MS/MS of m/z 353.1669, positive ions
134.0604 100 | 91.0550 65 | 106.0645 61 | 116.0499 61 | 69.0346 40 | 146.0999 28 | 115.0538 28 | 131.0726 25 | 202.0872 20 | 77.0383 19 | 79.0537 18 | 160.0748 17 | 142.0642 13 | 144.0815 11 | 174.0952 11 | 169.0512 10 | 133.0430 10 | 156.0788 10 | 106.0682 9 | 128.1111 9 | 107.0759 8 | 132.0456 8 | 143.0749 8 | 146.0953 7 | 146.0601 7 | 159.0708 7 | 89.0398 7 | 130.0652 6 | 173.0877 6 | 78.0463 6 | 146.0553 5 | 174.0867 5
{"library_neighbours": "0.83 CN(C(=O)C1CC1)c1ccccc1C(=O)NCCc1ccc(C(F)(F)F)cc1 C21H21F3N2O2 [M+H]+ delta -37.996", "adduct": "[M+H]+", "candidate_formulas": "C9H24F3N6O3P (-1.0 ppm), C21H21FN2O2 (+2.6 ppm), C14H29N2O4PS (+3.0 ppm), C16H19F3N6 (-7.7 ppm); 56 CHNOPSFCl formulas within 10 ppm", "formula": "C21H21FN2O2", "rdbe": "12", "smiles": "CN(C(=O)C1CC1)c1ccccc1C(=O)NC1CC1c1ccc(F)cc1", "instrument": "Bruker timsTOF Pro 2", "collision_energy": "60 eV", "ccs": "183.3"}
